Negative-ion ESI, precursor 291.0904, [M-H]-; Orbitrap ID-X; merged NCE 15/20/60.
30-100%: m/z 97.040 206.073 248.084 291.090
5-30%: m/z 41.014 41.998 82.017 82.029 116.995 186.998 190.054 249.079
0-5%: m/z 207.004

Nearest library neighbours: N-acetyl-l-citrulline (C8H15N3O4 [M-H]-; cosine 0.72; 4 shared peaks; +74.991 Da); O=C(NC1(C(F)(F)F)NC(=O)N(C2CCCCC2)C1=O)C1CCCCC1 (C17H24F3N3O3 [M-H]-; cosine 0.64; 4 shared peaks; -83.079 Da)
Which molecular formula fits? C13H13FN4O3
What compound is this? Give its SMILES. Cc1cc(NC(=O)CNc2ccc(F)c(C(N)=O)c2)no1
